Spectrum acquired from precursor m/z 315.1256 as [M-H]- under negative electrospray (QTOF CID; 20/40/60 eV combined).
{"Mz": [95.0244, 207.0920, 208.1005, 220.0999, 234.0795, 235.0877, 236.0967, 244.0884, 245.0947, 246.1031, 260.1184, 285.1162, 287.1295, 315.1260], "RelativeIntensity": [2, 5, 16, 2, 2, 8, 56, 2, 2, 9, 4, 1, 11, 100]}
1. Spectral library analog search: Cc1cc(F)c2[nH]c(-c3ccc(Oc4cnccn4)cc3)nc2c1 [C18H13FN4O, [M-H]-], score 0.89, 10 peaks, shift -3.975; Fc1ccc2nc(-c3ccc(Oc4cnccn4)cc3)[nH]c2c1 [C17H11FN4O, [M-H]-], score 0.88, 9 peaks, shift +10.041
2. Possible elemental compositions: C19H16N4O (+1.5 ppm), C9H14F2N10O (+2.7 ppm), C8H24N6O3S2 (-7.1 ppm), C14H22FN2O3P (-7.4 ppm); 46 CHNOPSFCl formulas within 10 ppm
3. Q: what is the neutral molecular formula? C19H16N4O
4. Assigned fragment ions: 287.1295 C18H15N4-; 236.0967 C15H12N2O-; 235.0877 C15H11N2O-; 208.1005 C14H12N2-; 207.0920 C14H11N2-
5. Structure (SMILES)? Cc1ccc(C)c2[nH]c(-c3ccc(Oc4cnccn4)cc3)nc12
